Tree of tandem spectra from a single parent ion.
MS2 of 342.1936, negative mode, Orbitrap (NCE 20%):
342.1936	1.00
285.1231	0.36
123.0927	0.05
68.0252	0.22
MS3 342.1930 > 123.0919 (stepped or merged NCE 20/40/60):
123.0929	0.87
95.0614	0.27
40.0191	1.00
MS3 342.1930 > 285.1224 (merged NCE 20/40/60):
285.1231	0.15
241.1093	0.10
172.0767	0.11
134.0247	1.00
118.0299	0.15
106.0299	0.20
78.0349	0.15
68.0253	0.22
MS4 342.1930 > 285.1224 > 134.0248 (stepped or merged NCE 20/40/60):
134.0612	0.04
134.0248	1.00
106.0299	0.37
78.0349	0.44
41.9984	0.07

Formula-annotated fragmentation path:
C18H24N5O2- -(C11H13N3O2)-> C7H11N2-
C18H24N5O2- -(C4H9)-> C14H15N5O2- -(C7H11N4)-> C7H4NO2-
Adduct: [M-H]-
Formula: C18H25N5O2
Smiles: CCCCOc1ccc(NC(=O)N2CCC(n3ccnn3)CC2)cc1
